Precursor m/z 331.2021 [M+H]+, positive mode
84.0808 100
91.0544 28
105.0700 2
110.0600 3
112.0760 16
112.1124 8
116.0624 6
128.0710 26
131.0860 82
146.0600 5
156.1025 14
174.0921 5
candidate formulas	C10H28FN6O3P (+1.1 ppm), C19H26N2O3 (+1.5 ppm), C18H31ClO3 (-4.1 ppm); 25 CHNOPSFCl formulas within 10 ppm
formula	C19H26N2O3
fragments	131.0860 C10H11+, 128.0710 C6H10NO2+, 112.0760 C6H10NO+, 91.0544 C7H7+, 84.0808 C5H10N+
diagnostic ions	91.0544 = benzyl/tropylium, 84.0808 = tetrahydropyridinium (piperidine type)
groups	amide, carbamate, benzene ring, piperidine
smiles	CCOC(=O)N1CCCC(C(=O)NC2CCC2c2ccccc2)C1
instrument	Bruker timsTOF Pro 2
collision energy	40 eV
ccs	178.3
